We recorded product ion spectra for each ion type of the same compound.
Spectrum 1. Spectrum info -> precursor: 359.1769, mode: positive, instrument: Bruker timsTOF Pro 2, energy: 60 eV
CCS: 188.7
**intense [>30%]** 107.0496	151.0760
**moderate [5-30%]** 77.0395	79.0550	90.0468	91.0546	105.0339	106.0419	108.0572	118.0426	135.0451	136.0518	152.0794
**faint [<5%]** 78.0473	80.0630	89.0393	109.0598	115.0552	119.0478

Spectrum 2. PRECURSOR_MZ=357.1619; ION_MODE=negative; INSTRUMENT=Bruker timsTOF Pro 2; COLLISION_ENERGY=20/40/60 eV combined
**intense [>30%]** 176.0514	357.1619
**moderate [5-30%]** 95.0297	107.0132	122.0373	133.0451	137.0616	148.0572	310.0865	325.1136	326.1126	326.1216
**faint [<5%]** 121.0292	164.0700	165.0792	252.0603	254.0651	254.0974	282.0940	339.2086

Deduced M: 358.1696 from 359.1769 as [M+H]+, 358.1692 from 357.1619 as [M-H]-.
1. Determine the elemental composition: C20H23FN2O3
2. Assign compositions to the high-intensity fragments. from the [M+H]+ precursor, 108.0572 C7H8O+; 107.0496 C7H7O+; 105.0339 C7H5O+; 91.0546 C7H7+; 90.0468 C7H6+
3. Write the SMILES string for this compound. COc1ccc(CN(C)C(=O)NC2CC2c2ccc(F)cc2)cc1OC
4. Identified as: 1-[(3,4-dimethoxyphenyl)methyl]-3-[(1R,2S)-2-(4-fluorophenyl)cyclopropyl]-1-methylurea
